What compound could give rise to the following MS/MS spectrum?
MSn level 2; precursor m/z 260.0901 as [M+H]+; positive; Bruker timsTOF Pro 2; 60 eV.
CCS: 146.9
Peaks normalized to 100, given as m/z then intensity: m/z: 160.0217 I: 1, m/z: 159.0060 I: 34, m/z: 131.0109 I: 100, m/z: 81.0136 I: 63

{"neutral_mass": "259.0820", "fragments": "159.0060 C7H2F3O+; 131.0109 C6H2F3+", "formula": "C12H12F3NO2", "rdbe": "6", "smiles": "CC1OCCC1NC(=O)c1c(F)ccc(F)c1F"}
